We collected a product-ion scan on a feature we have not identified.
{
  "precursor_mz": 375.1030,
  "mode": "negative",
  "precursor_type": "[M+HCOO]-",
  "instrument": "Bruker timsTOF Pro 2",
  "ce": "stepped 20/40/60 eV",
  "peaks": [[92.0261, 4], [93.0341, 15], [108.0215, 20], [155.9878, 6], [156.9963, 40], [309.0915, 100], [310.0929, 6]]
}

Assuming [M+HCOO]-, subtracting the adduct gives 375.1030 - 44.9982 = 330.1048 Da for the neutral.
Accurate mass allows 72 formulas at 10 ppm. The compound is C14H19FN2O4S (-0.5 ppm, 6 rings plus double bonds).
Product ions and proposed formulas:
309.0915 C14H17N2O4S-, loss of CH3FO2
156.9963 C6H5O3S-, loss of C9H15FN2O3
108.0215 C6H4O2-, loss of C9H16FN2O4S
93.0341 C6H5O-, loss of C9H15FN2O5S
92.0261 C6H4O-, loss of C9H16FN2O5S
The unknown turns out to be 2-[1-(2-fluorobenzenesulfonyl)-3-hydroxypiperidin-3-yl]-N-methylacetamide; its formula is C14H19FN2O4S and its SMILES is CNC(=O)CC1(O)CCCN(S(=O)(=O)c2ccccc2F)C1.
